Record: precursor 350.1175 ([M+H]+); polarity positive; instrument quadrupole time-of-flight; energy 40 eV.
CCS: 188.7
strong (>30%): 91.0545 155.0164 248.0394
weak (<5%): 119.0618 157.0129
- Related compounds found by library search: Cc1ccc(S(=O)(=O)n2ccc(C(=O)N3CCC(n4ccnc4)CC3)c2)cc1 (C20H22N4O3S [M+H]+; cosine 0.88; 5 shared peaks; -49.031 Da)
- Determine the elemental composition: C16H19N3O4S
- Peak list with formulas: 248.0394 C12H10NO3S+; 155.0164 C7H7O2S+; 91.0545 C7H7+
- Structure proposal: CCNC(=O)CNC(=O)c1ccn(S(=O)(=O)c2ccc(C)cc2)c1
